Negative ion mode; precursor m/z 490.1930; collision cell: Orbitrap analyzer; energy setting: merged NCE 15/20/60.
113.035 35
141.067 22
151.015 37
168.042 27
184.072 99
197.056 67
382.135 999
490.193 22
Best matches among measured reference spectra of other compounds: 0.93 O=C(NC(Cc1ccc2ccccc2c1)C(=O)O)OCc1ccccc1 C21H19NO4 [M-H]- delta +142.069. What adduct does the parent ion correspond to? [M-H]-. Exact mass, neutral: 491.2016. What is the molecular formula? C22H29N5O8. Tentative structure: CCOC(=O)C=CC(=O)N(CC(N)=O)NC(=O)C(C)NC(=O)C(C)NC(=O)OCc1ccccc1.
